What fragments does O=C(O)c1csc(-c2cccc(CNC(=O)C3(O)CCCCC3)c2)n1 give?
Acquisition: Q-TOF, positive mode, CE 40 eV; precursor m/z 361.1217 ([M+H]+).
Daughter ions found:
Mass	325.1022	297.1075	258.1001	245.0388	244.0211	218.0280	217.0431	202.0329	200.0193	174.0371	147.0268	130.0643	115.0564	109.0666	107.0490	81.0716
relative abundance	0.12	0.03	0.04	0.04	0.03	1.00	0.20	0.81	0.09	0.14	0.04	0.03	0.03	0.04	0.07	0.08
Ion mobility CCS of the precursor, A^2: 184.1
